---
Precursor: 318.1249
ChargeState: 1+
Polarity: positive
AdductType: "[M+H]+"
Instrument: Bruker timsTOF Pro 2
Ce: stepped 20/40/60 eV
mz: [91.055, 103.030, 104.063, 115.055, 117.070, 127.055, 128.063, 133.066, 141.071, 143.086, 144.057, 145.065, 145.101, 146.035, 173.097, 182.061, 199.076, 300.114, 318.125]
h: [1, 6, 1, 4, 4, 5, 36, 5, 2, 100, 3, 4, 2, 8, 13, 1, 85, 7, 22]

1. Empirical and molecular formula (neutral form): C19H15N3O2
2. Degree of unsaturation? 14
3. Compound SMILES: CCc1ccc(-c2ccc(C(=O)Nc3ccc(C#N)cn3)o2)cc1
